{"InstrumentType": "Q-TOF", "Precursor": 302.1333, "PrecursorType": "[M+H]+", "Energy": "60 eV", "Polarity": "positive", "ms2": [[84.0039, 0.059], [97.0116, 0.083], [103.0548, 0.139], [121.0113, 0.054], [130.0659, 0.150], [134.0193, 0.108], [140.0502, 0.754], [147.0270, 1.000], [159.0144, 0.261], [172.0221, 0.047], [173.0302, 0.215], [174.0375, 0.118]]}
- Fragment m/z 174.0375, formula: C10H8NS+
- Suggest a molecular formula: C16H19N3OS
- Substructure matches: amide, tertiary amine, pyridine, piperazine, thiophene
- Suggested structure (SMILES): Cc1nc(-c2ccsc2)ccc1C(=O)N1CCN(C)CC1
